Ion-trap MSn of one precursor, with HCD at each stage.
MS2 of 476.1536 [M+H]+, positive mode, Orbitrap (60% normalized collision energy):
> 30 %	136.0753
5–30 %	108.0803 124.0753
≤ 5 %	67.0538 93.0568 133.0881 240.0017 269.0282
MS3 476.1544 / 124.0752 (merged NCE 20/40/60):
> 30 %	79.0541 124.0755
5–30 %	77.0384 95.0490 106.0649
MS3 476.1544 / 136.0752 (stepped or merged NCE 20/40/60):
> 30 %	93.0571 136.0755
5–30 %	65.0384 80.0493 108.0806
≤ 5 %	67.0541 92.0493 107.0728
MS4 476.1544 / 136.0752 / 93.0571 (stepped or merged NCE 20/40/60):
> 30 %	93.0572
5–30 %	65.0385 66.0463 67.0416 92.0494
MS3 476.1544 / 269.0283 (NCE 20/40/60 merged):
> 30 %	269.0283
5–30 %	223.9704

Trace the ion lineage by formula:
C23H31BrN3O3+, minus C16H21BrN2O2 gives C7H10NO+
C23H31BrN3O3+, minus C15H21BrN2O2 gives C8H10NO+, minus C2H3O gives C6H7N+
C23H31BrN3O3+, minus C12H17NO2 gives C11H14BrN2O+
Question: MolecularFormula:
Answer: C23H30BrN3O3
Question: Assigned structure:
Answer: CCN(c1cc(Br)cc(C(=O)NCc2c(C)cc(C)[nH]c2=O)c1C)C1CCOCC1
